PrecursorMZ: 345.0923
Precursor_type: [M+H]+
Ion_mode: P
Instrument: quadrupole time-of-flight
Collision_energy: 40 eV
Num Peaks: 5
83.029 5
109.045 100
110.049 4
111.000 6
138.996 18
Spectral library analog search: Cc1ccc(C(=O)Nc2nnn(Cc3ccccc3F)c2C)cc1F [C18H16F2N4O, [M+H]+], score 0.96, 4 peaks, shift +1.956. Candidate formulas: C13H15F2N4O3P (+0.1 ppm), C13H23F2O2PS2 (+1.5 ppm), C16H19Cl2FN2O (-2.4 ppm), C11H22Cl2N4O2S (+2.8 ppm), C17H14ClFN4O (+2.9 ppm); 101 CHNOPSFCl formulas within 10 ppm. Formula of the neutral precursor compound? C17H14ClFN4O. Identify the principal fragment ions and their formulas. 138.996 C7H4ClO+; 111.000 C6H4Cl+; 109.045 C7H6F+. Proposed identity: 3-chloro-N-{1-[(2-fluorophenyl)methyl]-5-methyl-1H-1,2,3-triazol-4-yl}benzamide. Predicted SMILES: Cc1c(NC(=O)c2cccc(Cl)c2)nnn1Cc1ccccc1F.
